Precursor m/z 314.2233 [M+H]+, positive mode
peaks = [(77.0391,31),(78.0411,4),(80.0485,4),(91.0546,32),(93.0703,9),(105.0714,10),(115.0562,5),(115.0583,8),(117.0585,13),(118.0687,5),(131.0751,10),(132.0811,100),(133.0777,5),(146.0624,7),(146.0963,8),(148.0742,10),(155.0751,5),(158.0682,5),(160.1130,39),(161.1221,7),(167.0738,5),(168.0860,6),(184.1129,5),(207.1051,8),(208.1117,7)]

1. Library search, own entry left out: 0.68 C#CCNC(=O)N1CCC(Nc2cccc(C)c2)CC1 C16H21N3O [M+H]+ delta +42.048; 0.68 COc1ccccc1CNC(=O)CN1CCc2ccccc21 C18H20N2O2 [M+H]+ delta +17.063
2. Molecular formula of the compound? C19H27N3O
3. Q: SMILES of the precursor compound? NCCc1ccc2c(c1)CCCN2C(=O)C1CC2CC(N)C2C1
4. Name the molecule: 3-[6-(2-aminoethyl)-1,2,3,4-tetrahydroquinoline-1-carbonyl]bicyclo[3.2.0]heptan-6-amine
5. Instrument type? Bruker timsTOF Pro 2
6. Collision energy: 60 eV
7. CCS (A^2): 174.0
